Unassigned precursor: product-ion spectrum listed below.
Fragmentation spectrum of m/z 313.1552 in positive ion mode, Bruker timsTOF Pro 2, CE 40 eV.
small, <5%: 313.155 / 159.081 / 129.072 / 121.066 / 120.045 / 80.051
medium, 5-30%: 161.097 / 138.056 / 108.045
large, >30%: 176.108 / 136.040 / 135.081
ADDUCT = [M+H]+
FORMULA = C18H20N2O3
SMILES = COc1ccc2c(c1)CCCN(C(=O)c1c[nH]c(=O)cc1C)C2
